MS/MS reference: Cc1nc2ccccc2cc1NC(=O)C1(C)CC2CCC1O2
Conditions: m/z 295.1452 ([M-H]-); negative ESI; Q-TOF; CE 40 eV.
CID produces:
# dominant
157.077
# intermediate
295.145 277.134 251.119
# minor
225.103 183.055 167.061 130.067
Ion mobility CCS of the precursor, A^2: 172.8
